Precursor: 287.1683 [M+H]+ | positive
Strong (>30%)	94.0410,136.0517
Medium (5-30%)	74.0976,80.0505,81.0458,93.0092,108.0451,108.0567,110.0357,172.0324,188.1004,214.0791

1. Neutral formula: C13H20F2N4O
2. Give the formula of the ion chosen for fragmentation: C13H21F2N4O+
3. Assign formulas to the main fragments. 136.0517 C6H6N3O+, 110.0357 C4H4N3O+, 93.0092 C4HN2O+
4. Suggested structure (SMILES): CCN(CC)C(=O)c1cnn2c1NC(C)CC2C(F)F
5. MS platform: Bruker timsTOF Pro 2
6. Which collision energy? 60 eV
7. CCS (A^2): 163.3
